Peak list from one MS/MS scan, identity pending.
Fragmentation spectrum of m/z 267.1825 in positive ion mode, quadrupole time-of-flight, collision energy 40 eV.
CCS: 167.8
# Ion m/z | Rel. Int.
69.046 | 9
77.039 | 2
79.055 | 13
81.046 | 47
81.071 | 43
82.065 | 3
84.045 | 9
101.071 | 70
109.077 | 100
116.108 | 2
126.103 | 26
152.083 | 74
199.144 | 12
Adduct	[M+H]+
Precursor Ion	C13H23N4O2+
Formula	C13H22N4O2
Smiles	CC(Cn1cccn1)NC(=O)NC1CCC(O)CC1
Name	1-(4-hydroxycyclohexyl)-3-[1-(1H-pyrazol-1-yl)propan-2-yl]urea
